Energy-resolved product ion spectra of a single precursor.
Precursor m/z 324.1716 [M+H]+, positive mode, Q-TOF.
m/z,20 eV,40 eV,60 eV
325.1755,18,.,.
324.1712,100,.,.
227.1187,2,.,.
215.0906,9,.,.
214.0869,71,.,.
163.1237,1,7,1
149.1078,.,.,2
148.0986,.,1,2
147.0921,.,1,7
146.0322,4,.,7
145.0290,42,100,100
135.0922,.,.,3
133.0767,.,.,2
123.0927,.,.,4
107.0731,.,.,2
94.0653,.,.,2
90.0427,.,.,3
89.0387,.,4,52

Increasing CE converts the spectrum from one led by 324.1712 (C19H22N3O2+) to one led by 145.0290 (C9H5O2+).
1. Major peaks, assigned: 214.0869 C13H12NO2+; 145.0290 C9H5O2+; 89.0387 C7H5+
2. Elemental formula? C19H21N3O2
3. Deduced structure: Cc1nn(C)c(C)c1C1CCCN1C(=O)c1cc2ccccc2o1
